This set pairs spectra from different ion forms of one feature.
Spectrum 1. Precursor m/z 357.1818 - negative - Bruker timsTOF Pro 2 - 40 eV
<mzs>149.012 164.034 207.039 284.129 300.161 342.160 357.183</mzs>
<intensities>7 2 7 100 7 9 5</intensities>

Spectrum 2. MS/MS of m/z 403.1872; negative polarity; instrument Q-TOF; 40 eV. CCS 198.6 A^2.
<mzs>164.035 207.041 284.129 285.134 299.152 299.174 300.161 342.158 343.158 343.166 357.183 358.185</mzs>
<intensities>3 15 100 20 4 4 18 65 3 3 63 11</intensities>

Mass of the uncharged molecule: 358.1891 from 357.1818 as [M-H]-, 358.1890 from 403.1872 as [M+HCOO]-.
Composition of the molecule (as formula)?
C20H26N2O4
Which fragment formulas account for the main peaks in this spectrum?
from the [M+HCOO]- precursor, 357.183 C20H25N2O4-, 342.158 C19H22N2O4-, 300.161 C18H22NO3-, 284.129 C17H18NO3-, 207.041 C9H7N2O4-
SMILES:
COc1ccc(NC(=O)C23CC4CC(CC(C4)C2)C3)cc1OCC(N)=O
